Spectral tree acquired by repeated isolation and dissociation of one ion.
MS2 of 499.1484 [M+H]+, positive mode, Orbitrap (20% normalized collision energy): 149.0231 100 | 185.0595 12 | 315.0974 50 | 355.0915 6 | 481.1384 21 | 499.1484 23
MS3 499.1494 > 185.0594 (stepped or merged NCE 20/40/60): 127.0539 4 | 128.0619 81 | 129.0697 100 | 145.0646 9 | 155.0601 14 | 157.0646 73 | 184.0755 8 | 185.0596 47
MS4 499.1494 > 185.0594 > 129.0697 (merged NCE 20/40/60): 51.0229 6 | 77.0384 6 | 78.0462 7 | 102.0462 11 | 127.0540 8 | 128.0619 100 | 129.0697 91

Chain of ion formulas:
C28H23N2O7+ -(C16H14N2O5)-> C12H9O2+ -(C2O2)-> C10H9+
Which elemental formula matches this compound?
C28H22N2O7
2D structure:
COc1cc(C=NNC(=O)COc2cccc3ccccc23)ccc1OC(=O)c1ccc2c(c1)OCO2
